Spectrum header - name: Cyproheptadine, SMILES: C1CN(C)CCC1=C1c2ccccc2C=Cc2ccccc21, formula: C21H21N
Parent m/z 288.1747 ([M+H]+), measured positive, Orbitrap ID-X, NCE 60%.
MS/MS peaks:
{42.0338, 15} <C2H4N+>,
{44.0495, 23} <C2H6N+>,
{58.0650, 33} <C3H8N+>,
{67.0540, 22} <C5H7+>,
{70.0649, 32} <C4H8N+>,
{82.0649, 44} <C5H8N+>,
{96.0806, 100} <C6H10N+>,
{191.0853, 97} <C15H11+>,
{202.0775, 26} <C16H10+>,
{203.0853, 21} <C16H11+>,
{204.0931, 16} <C16H12+>,
{215.0853, 39} <C17H11+>
